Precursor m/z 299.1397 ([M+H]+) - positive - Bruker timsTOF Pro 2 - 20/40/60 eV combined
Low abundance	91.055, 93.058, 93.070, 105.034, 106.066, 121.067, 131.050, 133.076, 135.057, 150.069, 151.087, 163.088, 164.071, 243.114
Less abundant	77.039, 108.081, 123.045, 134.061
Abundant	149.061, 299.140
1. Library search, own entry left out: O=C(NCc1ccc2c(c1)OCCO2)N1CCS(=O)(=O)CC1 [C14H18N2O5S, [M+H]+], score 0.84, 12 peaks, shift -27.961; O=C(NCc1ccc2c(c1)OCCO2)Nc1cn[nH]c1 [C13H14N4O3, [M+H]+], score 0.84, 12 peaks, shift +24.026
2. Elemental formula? C17H18N2O3
3. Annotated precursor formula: C17H19N2O3+
4. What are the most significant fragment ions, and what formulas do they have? 164.071 C9H10NO2+, 150.069 C9H10O2+, 149.061 C9H9O2+, 134.061 C8H8NO+, 123.045 C7H7O2+, 121.067 C8H9O+, 108.081 C7H10N+, 77.039 C6H5+
5. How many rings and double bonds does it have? 10
6. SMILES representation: CCc1cnccc1C(=O)NCc1ccc2c(c1)OCCO2
